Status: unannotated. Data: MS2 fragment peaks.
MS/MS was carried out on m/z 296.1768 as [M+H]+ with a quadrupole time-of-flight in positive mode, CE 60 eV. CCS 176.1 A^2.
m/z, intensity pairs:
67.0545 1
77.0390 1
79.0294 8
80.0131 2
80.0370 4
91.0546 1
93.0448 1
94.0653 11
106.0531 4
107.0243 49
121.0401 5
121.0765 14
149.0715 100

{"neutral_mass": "295.1685", "precursor_ion": "C18H22N3O+", "fragments": "149.0715 C8H9N2O+; 121.0765 C7H9N2+; 107.0243 C5H3N2O+", "formula": "C18H21N3O", "rdbe": "10", "groups": "amide, benzene ring, imidazole", "name": "3-benzyl-1-{5H,6H,7H,8H-imidazo[1,2-a]pyridine-2-carbonyl}azetidine", "smiles": "O=C(c1cn2c(n1)CCCC2)N1CC(Cc2ccccc2)C1"}
